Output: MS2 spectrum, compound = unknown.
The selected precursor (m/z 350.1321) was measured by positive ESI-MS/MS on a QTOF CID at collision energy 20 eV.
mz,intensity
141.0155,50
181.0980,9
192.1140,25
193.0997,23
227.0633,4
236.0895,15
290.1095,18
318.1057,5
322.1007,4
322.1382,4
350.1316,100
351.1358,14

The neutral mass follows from [M+H]+ as 350.1321 - 1.0073 = 349.1248 Da.
Of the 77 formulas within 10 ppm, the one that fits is C17H17F2N3O3 (+2.9 ppm, RDBE 10).
Formulas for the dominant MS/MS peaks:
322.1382 C16H18F2N3O2+, loss of carbon monoxide (CO)
322.1007 C15H14F2N3O3+, loss of ethylene (C2H4)
318.1057 C16H14F2N3O2+, loss of methanol (CH4O)
290.1095 C15H14F2N3O+, loss of C2H4O2
236.0895 C13H12F2NO+, loss of C4H6N2O2
141.0155 C7H3F2O+, loss of C10H15N3O2
Record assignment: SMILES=COCc1nnc(C23CCC2CCN3C(=O)c2ccc(F)cc2F)o1; formula=C17H17F2N3O3
